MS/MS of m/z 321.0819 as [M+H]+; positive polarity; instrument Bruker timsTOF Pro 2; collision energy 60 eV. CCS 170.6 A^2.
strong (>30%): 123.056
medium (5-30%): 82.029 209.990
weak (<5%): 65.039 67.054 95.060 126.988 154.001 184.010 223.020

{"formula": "C14H13FN4O2S", "smiles": "COc1cc(F)cc2sc(NC(=O)c3cnn(C)c3C)nc12"}
